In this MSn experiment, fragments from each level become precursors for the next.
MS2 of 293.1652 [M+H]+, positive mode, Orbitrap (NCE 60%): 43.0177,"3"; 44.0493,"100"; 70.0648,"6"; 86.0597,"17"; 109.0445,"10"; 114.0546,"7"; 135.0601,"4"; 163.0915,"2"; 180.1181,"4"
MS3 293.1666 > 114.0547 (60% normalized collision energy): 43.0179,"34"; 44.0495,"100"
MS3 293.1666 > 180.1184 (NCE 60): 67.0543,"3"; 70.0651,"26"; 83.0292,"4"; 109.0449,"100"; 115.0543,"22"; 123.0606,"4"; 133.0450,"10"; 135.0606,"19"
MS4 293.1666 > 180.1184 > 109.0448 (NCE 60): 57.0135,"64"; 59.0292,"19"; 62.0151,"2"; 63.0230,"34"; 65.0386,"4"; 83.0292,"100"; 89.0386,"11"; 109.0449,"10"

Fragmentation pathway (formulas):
C16H22FN2O2+ -(C11H14FN)-> C5H8NO2+
C16H22FN2O2+ -(C5H7NO2)-> C11H15FN+ -(C4H9N)-> C7H6F+
{"formula": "C16H21FN2O2", "smiles": "CC(=O)N(C)CC(=O)N1CCCC1Cc1cccc(F)c1"}
